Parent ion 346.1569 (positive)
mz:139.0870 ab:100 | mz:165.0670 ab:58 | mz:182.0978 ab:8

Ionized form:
[M+H]+
What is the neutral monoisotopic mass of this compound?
345.1489
What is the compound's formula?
C18H20FN3O3
Which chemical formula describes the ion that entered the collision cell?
C18H21FN3O3+
Key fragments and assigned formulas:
182.0978 C10H13FNO+; 139.0870 C7H11N2O+
Which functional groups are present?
urea; benzene ring; pyridine; aryl fluoride
Structure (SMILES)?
Cc1ccn(C)c(=O)c1NC(=O)NCc1cccc(OC2CC2)c1F
Which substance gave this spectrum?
1-[(3-cyclopropoxy-2-fluorophenyl)methyl]-3-(1,4-dimethyl-2-oxo-1,2-dihydropyridin-3-yl)urea
Instrument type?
Bruker timsTOF Pro 2
Collision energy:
20 eV
Collision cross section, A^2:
182.2
